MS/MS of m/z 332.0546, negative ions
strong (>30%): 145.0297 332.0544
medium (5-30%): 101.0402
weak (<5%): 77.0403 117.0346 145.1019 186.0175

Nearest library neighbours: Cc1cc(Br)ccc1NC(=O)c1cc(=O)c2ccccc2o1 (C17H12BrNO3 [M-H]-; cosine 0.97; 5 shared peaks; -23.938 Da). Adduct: [M-H]-. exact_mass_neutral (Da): 333.0613. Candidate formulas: C17H10F3NO3 (+1.8 ppm), C9H9F2N7O5 (-4.3 ppm), C11H13ClFN5O4 (-6.4 ppm); 87 CHNOPSFCl formulas within 10 ppm. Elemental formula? C17H10F3NO3. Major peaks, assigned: 186.0175 C8H3F3NO-; 145.0297 C9H5O2-; 101.0402 C8H5-. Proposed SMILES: O=C(Nc1cccc(C(F)(F)F)c1)c1cc(=O)c2ccccc2o1. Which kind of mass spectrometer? Bruker timsTOF Pro 2. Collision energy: 20/40/60 eV combined. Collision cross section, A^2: 173.3.
